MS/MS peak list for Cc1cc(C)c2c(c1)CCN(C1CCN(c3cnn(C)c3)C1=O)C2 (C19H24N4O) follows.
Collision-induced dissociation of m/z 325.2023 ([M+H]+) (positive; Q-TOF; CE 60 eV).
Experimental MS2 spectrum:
95.0615 34
105.0709 24
108.0565 55
110.0723 100
122.0722 22
129.0706 49
133.1020 26
136.0515 34
136.0875 22
164.0827 89
Collision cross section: 184.3
